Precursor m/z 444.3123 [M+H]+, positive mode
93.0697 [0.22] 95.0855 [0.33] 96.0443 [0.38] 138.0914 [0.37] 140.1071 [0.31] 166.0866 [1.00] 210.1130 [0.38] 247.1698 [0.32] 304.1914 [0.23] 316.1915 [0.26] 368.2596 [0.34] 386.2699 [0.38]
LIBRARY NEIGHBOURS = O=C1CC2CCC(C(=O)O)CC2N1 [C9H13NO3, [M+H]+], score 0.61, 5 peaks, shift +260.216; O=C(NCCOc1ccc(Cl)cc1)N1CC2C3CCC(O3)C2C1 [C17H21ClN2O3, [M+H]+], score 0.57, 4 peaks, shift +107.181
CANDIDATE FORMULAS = C20H41N7O2S (+1.8 ppm), C17H40ClF2N9 (-2.9 ppm), C27H41NO4 (+3.3 ppm), C17H39F2N7O4 (+4.2 ppm), C24H45NO4S (-4.3 ppm); 19 CHNOPSFCl formulas within 5 ppm
FORMULA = C27H41NO4
GROUPS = lactam; ketone
SMILES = CC1=CC2C=C(C)CCC3OC(C)(C)OC3CCC(=O)C23C(=O)NC(CC(C)C)C3C1C
INSTRUMENT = Orbitrap ID-X
COLLISION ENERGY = NCE 20/30/60 merged
